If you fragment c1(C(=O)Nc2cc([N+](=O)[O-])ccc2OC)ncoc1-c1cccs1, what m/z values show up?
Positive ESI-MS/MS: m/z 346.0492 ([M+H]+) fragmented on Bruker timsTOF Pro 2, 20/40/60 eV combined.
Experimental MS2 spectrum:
# dominant (>30%)
122.006 [C6H4NS+], 177.996 [C8H4NO2S+]
# intermediate (5-30%)
94.995, 110.990, 150.002 [C7H4NOS+], 179.992, 180.046
